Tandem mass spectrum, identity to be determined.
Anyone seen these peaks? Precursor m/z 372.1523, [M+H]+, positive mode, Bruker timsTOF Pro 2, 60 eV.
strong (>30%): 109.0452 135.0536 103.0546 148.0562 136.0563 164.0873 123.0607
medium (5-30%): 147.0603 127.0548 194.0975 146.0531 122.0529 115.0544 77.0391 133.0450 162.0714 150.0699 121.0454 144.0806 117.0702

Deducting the [M+H]+ adduct from the precursor gives 372.1523 - 1.0073 = 371.1450 Da.
Of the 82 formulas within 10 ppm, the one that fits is C20H19F2N3O2 (+1.3 ppm, RDBE 12).
What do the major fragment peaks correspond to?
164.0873 C10H11FN+, loss of C10H9FN2O2
148.0562 C9H7FN+, loss of C11H13FN2O2
123.0607 C8H8F+, loss of C12H12FN3O2
109.0452 C7H6F+, loss of C13H14FN3O2; fluorobenzyl
103.0546 C8H7+, loss of C12H13F2N3O2
Explained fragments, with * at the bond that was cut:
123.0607 *CC(*)c1ccc(F)cc1
109.0452 *c1ccc(C)c(F)c1
So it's c1(-c2noc(CN3CCOC(c4ccc(F)cc4)C3)n2)ccc(C)c(F)c1, which fits C20H19F2N3O2.
